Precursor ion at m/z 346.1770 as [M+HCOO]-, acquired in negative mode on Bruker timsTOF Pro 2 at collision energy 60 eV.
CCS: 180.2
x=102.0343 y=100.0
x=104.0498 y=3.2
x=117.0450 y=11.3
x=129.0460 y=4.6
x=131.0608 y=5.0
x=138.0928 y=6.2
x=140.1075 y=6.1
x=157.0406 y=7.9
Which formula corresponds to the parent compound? C17H23N3O2. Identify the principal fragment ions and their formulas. 157.0406 C9H5N2O-; 140.1075 C8H14NO-; 138.0928 C8H12NO-; 117.0450 C7H5N2-; 102.0343 C7H4N-. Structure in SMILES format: CCC(O)C1CCCCN1C(=O)CNc1ccc(C#N)cc1.
